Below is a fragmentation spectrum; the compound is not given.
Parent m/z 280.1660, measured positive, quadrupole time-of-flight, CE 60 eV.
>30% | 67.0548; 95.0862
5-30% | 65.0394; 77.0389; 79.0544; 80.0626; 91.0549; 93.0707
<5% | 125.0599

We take [M+H]+, so the intact neutral weighs 280.1660 - 1.0073 = 279.1587 Da.
Of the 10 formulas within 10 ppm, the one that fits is C14H21N3O3 (+1.5 ppm, RDBE 6).
Can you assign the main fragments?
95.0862 C7H11+, loss of C7H11N3O3
93.0707 C7H9+, loss of C7H13N3O3
91.0549 C7H7+, loss of C7H15N3O3
79.0544 C6H7+, loss of C8H15N3O3
77.0389 C6H5+, loss of C8H17N3O3
67.0548 C5H7+, loss of C9H15N3O3
65.0394 C5H5+, loss of C9H17N3O3
Possible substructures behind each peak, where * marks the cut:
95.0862 *CCC1(*)CCCC1
93.0707 *CCC1(*)CCCC1
79.0544 *CC1(*)CCCC1
67.0548 *C1(*)CCCC1
The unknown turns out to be 1-(2-methoxyethyl)-N-(4-methyl-3-oxo-3,4-dihydropyrazin-2-yl)cyclopentane-1-carboxamide; its formula is C14H21N3O3 and its SMILES is COCCC1(C(=O)Nc2nccn(C)c2=O)CCCC1.
